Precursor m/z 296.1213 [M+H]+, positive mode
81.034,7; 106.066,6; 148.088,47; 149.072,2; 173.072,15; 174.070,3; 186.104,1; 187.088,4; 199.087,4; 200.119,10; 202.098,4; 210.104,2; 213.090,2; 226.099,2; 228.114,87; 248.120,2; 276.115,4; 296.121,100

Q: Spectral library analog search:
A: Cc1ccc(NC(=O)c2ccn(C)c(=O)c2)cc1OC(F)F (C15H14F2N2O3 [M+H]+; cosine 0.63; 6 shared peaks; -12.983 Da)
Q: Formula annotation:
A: C14H15F2N3O2
Q: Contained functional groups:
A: pyridine
Q: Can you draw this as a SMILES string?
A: CCc1ccnc(-c2noc(C3CC(OC(F)F)C3)n2)c1
Q: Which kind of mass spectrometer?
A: Bruker timsTOF Pro 2
Q: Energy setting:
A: 20 eV
Q: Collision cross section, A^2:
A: 171.0
